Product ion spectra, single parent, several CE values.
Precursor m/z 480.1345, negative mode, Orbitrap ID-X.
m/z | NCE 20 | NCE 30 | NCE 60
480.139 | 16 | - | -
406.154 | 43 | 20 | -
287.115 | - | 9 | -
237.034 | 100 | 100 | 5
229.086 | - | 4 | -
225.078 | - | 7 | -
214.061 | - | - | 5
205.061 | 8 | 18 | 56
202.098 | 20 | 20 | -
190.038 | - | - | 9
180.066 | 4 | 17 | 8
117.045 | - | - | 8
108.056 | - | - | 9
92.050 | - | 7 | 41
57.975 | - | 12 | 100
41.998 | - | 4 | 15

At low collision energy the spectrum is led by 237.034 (C10H9N2O3S-); at high energy, 57.975 (CNS-) takes over.
Question: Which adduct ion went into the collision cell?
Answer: [M-H]-
Question: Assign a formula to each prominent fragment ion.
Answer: 237.034 C10H9N2O3S-; 57.975 CNS-; 41.998 CNO-
Question: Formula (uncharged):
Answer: C23H23N5O5S
Question: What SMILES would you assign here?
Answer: COc1ccc(-c2nnc(SCC(=O)Nc3c(C)n(C)n(-c4ccccc4)c3=O)o2)cc1OC
